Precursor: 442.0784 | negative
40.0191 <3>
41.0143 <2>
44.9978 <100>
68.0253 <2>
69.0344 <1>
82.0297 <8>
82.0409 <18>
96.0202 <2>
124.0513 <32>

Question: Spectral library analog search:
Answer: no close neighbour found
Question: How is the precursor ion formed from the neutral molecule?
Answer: [M+HCOO]-
Question: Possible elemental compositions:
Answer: C18H15ClF3N3O2 (-0.7 ppm), C13H21ClN3O7P (-0.9 ppm), C15H15F4NO7 (+4.4 ppm); 94 CHNOPSFCl formulas within 5 ppm
Question: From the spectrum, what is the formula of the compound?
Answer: C18H15ClF3N3O2
Question: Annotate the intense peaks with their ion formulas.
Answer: 124.0513 C5H6N3O-, 82.0409 C3H4N3-
Question: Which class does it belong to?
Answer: Benzenoids > Benzene and substituted derivatives > Diphenylethers
Question: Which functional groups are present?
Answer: alcohol; benzene ring; trifluoromethyl; aryl chloride
Question: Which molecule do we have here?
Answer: Mefentrifluconazole
Question: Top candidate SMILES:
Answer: c1(Oc2ccc(C(C)(O)Cn3cncn3)c(C(F)(F)F)c2)ccc(Cl)cc1
Question: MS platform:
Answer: Orbitrap ID-X, MSn scans merged into one pseudo-MS2
Question: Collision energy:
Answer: stepped or merged NCE 15/20/40/60
